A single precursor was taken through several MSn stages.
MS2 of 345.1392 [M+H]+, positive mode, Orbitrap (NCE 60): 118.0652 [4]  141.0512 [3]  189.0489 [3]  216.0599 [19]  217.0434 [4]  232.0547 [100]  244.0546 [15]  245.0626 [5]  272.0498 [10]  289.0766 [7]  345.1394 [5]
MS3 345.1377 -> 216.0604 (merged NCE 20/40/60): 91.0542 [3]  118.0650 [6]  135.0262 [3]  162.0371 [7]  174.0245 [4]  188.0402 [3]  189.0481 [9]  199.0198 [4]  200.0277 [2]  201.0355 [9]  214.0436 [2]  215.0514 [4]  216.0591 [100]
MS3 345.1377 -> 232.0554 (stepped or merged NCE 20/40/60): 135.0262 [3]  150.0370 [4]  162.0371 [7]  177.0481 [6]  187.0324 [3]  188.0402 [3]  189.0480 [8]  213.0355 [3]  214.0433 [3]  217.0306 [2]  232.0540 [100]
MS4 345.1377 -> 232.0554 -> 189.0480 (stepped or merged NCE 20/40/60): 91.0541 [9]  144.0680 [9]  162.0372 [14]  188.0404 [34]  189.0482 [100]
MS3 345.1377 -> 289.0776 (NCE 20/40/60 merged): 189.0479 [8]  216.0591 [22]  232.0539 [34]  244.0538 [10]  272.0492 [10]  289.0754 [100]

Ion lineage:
C17H21N4O2S+ -(C4H8)-> C13H13N4O2S+
Question: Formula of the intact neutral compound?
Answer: C17H20N4O2S
Question: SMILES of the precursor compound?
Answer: c1nc2c(sc3nc(C)cc(C)c32)c(=O)n1CC(=O)NC(C)CC
